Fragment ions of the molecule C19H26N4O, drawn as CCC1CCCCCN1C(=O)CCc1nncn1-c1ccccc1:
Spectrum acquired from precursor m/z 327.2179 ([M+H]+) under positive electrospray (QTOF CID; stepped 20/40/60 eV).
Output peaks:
200.083	100	C11H10N3O+
327.220	61	C19H27N4O+
172.088	18	C10H10N3+
158.072	10	C9H8N3+
146.072	10	C8H8N3+
131.061	7
77.039	2	C6H5+
CCS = 183.9
